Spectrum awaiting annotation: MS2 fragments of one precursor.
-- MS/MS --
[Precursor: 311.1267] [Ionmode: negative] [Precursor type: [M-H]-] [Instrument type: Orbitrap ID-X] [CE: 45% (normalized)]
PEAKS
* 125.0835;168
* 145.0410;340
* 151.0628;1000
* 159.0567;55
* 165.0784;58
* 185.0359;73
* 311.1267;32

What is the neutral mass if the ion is [M-H]-? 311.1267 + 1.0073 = 312.1340 Da.
23 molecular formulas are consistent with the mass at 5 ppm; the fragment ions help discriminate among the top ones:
C9H22Cl2N8 -1.5 ppm, 96%
C15H16N6O2 +1.6 ppm, 100%
C12H17FN6O3 -2.1 ppm, 96%
C13H21N4O3P -3.7 ppm, 96%
C10H17ClN10 +4.4 ppm, 100%
Coverage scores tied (C15H16N6O2, C10H17ClN10); formula set to C15H16N6O2 (+1.6 ppm, RDBE 11).
Explaining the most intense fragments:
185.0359 C10H5N2O2-, loss of C5H10N4
165.0784 C7H9N4O-, loss of C8H6N2O
159.0567 C9H7N2O-, loss of C6H8N4O
151.0628 C6H7N4O-, loss of C9H8N2O
145.0410 C8H5N2O-, loss of C7H10N4O
125.0835 C5H9N4-, loss of C10H6N2O2
Product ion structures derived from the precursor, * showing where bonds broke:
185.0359 *C(=O)Cn1cnc2ccccc2c1=O
165.0784 *CC(=O)Nc1n[nH]c(C(C)C)n1
159.0567 *Cn1cnc2ccccc2c1=O
151.0628 *C(=O)Nc1n[nH]c(C(C)C)n1
Structure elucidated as N(C(=O)Cn1cnc2ccccc2c1=O)c1n[nH]c(C(C)C)n1; its formula is C15H16N6O2.
